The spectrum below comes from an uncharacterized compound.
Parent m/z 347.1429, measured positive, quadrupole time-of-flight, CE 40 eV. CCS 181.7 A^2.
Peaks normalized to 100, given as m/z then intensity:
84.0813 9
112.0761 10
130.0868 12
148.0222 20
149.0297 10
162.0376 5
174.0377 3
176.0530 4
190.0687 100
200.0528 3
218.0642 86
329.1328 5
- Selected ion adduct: [M+H]+
- Mass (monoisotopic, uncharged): 346.1351
- Looking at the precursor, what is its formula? C18H23N2O3S+
- Assign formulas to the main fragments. 218.0642 C12H12NOS+, 190.0687 C11H12NS+, 148.0222 C8H6NS+
- What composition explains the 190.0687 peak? C11H12NS+
- What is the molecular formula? C18H22N2O3S
- Rings/DBs: 9
- Elucidated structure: CC1(C(=O)O)CCN(C(=O)CCCCc2nc3ccccc3s2)C1
